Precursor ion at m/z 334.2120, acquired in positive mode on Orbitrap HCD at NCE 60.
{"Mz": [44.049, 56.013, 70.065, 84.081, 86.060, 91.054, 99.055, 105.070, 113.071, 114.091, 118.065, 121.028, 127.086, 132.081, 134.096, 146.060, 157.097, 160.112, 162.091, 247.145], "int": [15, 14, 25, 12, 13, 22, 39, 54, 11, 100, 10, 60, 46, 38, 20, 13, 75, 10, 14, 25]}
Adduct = [M+H]+
Formula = C18H27N3O3
Smiles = O=C(NCCN1CCOCC1)N1CCCOC(c2ccccc2)C1
